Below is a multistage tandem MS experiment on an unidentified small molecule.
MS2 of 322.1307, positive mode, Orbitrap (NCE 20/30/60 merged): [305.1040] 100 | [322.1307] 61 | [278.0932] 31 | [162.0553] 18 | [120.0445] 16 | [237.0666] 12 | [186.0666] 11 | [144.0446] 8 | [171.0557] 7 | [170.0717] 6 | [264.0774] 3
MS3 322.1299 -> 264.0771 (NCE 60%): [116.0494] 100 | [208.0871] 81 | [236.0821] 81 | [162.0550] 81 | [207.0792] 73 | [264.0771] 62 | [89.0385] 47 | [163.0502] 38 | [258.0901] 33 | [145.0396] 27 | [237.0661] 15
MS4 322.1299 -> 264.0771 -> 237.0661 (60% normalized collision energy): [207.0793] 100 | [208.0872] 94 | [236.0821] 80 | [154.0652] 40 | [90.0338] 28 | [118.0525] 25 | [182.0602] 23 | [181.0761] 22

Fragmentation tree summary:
C17H16N5O2+ -(C2H6N2)-> C15H10N3O2+ -(CHN)-> C14H9N2O2+
Question: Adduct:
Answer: [M+H]+
Question: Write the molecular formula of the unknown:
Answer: C17H15N5O2
Question: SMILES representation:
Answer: NC(=O)c1ccccc1Nc1ccnc(Nc2cccc(O)c2)n1
